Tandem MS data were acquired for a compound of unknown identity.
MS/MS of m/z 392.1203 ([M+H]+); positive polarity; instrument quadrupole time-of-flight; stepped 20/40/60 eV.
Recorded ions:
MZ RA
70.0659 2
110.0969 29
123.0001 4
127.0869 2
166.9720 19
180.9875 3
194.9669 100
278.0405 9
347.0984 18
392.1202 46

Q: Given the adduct [M+H]+, what is the neutral mass? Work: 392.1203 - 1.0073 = 391.1130 Da.
141 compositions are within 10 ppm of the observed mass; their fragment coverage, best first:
C13H21ClF3N3O5 +2.1 ppm, 99%
C19H22ClN3O2S +2.3 ppm, 99%
C12H21F3N3O6P +2.6 ppm, 99%
C11H18ClN9O5 +2.8 ppm, 99%
Coverage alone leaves C19H22ClN3O2S and C11H18ClN9O5 tied. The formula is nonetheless C19H22ClN3O2S (+2.3 ppm, RDBE 10).
MS2 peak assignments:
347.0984 C18H20ClN2OS+, loss of formamide (or NH3 + CO) (CH3NO)
278.0405 C14H13ClNOS+, loss of C5H10N2O
194.9669 C9H4ClOS+, loss of C10H19N3O
166.9720 C8H4ClS+, loss of C11H19N3O2
110.0969 C7H12N+, loss of C12H11ClN2O2S
ID: NC(=O)C1CCCN1C1CCN(C(=O)c2cc3c(Cl)cccc3s2)CC1  FORMULA: C19H22ClN3O2S
